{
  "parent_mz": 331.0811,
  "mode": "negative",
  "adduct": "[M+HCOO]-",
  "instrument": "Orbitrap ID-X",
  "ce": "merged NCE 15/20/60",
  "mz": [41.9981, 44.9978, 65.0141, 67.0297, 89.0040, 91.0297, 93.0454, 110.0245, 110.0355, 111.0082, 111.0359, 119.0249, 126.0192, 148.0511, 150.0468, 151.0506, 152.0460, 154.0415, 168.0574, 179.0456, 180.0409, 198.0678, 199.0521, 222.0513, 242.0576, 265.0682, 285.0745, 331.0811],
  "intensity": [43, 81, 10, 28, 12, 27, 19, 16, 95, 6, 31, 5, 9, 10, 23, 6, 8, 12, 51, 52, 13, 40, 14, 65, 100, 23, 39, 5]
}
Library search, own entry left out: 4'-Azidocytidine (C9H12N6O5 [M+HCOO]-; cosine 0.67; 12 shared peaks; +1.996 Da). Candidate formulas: C11H23ClO2S2 (+0.3 ppm), C9H11FN6O4 (+1.1 ppm), C7H13F3N6OS (+1.9 ppm), C10H7FN10 (-3.6 ppm), C14H13F3O3 (+4.3 ppm); 22 CHNOPSFCl formulas within 5 ppm. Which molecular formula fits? C9H11FN6O4. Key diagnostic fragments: 41.9981 = cyanate. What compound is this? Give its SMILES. [N-]=[N+]=NC1(CO)OC(n2ccc(N)nc2=O)C(F)C1O. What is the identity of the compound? Azvudine.
